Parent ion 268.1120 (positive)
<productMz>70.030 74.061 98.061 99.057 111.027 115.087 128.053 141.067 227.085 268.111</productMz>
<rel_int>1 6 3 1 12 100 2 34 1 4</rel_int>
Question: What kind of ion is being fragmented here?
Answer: [M+H]+
Question: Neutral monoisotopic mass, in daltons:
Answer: 267.1041
Question: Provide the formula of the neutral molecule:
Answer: C12H17N3O2S
Question: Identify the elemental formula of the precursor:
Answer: C12H18N3O2S+
Question: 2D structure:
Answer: CC(=O)NC1CN(C(=O)NCCc2ccsc2)C1
Question: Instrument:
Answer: Bruker timsTOF Pro 2
Question: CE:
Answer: stepped 20/40/60 eV
Question: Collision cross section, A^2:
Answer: 158.2
